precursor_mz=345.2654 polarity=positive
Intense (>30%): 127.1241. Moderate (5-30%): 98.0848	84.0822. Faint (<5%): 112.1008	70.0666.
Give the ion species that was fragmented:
[M+H]+
Possible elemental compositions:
C20H32N4O (+1.5 ppm), C18H37N2O2P (-3.3 ppm), C19H37ClN2O (-3.8 ppm), C13H29FN10 (+6.0 ppm), C20H37FOS (+9.3 ppm); 11 CHNOPSFCl formulas within 10 ppm
What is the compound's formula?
C20H32N4O
What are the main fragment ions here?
127.1241 C7H15N2+, 98.0848 C5H10N2+, 84.0822 C5H10N+
Write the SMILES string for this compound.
C1CN(C(C)C(=O)N2CCC(Nc3ccc(C)cc3)CC2)CCN1C
MS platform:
Bruker timsTOF Pro 2
Collision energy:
40 eV
CCS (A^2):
194.1
